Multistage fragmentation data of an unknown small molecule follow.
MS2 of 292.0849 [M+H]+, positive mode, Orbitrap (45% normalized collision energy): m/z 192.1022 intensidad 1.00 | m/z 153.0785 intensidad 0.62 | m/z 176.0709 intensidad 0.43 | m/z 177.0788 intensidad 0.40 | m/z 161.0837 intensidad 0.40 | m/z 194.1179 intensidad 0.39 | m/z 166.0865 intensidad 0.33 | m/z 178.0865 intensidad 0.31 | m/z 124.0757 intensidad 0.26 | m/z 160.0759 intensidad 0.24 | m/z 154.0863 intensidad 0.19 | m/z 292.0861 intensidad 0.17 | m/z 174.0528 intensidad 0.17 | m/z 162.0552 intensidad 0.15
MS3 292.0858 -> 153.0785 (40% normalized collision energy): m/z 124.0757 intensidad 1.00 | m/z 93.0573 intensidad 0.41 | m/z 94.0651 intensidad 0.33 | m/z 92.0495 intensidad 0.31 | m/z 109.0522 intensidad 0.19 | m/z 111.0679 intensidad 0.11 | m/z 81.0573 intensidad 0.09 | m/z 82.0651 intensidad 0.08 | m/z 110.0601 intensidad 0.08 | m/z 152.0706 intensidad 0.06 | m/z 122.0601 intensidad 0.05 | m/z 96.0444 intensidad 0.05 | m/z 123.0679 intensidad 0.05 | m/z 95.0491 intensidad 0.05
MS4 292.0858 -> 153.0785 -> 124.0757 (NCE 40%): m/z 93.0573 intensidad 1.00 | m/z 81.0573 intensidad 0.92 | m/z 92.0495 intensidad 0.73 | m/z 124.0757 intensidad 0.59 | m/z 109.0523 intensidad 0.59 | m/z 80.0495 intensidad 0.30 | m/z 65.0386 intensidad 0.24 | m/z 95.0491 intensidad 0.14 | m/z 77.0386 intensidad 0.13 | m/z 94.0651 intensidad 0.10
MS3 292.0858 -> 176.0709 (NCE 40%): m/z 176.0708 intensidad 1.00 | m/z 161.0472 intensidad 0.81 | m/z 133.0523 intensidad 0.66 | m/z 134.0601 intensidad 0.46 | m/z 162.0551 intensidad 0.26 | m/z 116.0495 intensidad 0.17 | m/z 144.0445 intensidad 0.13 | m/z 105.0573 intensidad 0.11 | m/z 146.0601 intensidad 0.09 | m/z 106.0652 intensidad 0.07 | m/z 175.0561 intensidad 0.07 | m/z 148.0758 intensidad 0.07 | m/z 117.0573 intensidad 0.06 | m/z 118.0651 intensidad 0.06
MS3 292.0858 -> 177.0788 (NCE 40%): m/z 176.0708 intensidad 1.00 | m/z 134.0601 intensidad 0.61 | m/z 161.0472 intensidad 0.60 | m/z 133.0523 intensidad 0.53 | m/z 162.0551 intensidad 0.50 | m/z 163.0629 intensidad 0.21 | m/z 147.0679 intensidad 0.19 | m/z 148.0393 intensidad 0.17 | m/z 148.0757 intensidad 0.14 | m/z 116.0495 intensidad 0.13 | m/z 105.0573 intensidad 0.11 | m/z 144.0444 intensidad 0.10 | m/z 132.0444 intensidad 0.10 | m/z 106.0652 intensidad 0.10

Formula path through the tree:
C11H18NO6S+ -(C3H7O4S)-> C8H11NO2+ -(CHO)-> C7H10NO+
C11H18NO6S+ -(CH8O4S)-> C10H10NO2+
C11H18NO6S+ -(CH7O4S)-> C10H11NO2+
formula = C11H17NO6S
smiles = COc1cc(NCC(O)CS(=O)(=O)O)cc(OC)c1
